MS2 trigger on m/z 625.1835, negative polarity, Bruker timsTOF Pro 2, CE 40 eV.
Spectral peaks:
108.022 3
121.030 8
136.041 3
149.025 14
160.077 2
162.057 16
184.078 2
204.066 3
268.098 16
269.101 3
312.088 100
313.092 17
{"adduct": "[2M-H]-", "neutral_mass": "313.0950", "formula": "C17H15NO5", "rdbe": "11", "smiles": "CC1Oc2ccccc2OC1C(=O)Nc1cccc(C(=O)O)c1"}
